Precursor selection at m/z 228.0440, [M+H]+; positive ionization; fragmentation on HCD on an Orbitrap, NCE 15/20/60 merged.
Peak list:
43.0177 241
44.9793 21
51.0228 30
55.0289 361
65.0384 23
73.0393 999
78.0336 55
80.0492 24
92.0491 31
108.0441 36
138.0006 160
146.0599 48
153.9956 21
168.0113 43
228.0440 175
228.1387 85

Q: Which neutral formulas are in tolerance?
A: C8H6F5NO (-1.0 ppm), C8H9N3O3S (+1.2 ppm), C8H7ClFN5 (-3.0 ppm), C5H10FN3O4S (-3.9 ppm); 10 CHNOPSFCl formulas within 5 ppm
Q: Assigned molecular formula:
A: C8H9N3O3S
Q: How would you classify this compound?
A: Benzene and substituted derivatives / Nitrobenzenes
Q: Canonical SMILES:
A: NNC(=O)CSc1ccccc1[N+](=O)[O-]
